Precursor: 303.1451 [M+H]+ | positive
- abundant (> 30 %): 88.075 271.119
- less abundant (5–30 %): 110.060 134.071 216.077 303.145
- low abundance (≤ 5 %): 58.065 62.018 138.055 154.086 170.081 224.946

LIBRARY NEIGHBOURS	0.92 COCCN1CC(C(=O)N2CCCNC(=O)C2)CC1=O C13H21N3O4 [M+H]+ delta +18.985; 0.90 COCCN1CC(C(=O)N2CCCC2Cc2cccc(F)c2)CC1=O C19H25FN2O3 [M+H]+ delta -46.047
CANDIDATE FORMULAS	C15H18N4O3 (-0.2 ppm), C11H23FO8 (+0.4 ppm), C13H20F2N4S (+0.5 ppm), C10H19ClN8O (+2.6 ppm), C12H19FN4O4 (-4.0 ppm); 17 CHNOPSFCl formulas within 5 ppm
FORMULA	C15H18N4O3
NEUTRAL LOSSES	CH4O (methanol) to 271.119
GROUPS	amide; lactam; methoxy; benzene ring; pyrazole
SMILES	COCCN1CC(C(=O)Nc2ccc3[nH]ncc3c2)CC1=O
INSTRUMENT	Orbitrap ID-X
COLLISION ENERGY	NCE 20%
